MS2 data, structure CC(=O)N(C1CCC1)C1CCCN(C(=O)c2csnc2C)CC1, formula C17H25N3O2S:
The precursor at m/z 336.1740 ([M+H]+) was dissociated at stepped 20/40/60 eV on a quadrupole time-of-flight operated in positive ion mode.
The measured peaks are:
84.9751 7.1; 126.0015 100.0; 223.0906 35.3; 282.1275 6.5; 294.1642 17.6; 336.1748 22.7
CCS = 178.6
